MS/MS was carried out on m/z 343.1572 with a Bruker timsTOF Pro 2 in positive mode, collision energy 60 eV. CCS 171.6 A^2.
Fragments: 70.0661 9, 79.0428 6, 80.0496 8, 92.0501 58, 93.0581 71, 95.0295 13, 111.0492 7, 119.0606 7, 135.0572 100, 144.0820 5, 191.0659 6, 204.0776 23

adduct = [M+H]+
formula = C18H19FN4O2
name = 3-[1-(3-fluorophenyl)-2-oxopiperidin-3-yl]-1-[(pyridin-4-yl)methyl]urea
smiles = O=C(NCc1ccncc1)NC1CCCN(c2cccc(F)c2)C1=O
